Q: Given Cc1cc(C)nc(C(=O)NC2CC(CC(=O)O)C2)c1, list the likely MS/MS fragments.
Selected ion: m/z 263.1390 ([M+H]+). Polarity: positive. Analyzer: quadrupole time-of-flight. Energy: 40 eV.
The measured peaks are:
71.0502:3[C4H7O+] 77.0395:13[C6H5+] 79.0554:17[C6H7+] 106.0658:100[C7H8N+] 124.0768:4[C7H10NO+] 133.0766:21[C8H9N2+] 134.0614:3[C8H8NO+]
